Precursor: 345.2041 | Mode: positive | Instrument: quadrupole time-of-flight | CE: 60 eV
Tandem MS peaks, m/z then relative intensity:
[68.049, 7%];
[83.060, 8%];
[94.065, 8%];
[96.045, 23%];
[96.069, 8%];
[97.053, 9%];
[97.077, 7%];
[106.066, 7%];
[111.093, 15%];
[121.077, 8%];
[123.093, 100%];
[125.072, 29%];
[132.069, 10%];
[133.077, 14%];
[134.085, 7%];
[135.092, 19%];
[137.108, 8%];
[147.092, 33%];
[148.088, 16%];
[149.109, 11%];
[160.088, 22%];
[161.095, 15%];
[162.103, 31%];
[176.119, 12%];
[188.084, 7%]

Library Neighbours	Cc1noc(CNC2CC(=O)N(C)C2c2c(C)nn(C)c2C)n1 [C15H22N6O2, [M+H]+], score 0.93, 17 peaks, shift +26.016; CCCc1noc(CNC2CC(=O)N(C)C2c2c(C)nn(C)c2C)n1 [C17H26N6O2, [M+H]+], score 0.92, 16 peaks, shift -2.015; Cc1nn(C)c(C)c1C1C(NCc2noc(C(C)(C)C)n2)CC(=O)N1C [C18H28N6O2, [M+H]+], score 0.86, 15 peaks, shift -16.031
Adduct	[M+H]+
Neutral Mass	344.1961
Formula	C17H24N6O2
Smiles	Cc1nn(C)c(C)c1C1C(NCc2nc(C3CC3)no2)CC(=O)N1C
